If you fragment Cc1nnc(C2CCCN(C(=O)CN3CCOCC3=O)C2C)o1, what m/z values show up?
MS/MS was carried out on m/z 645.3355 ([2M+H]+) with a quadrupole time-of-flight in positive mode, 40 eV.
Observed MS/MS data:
182.1291 | 100% C9H16N3O+; 323.1715 | 51% C15H23N4O4+; 142.0506 | 51% C6H8NO3+; 114.0552 | 9% C5H8NO2+
CCS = 238.7
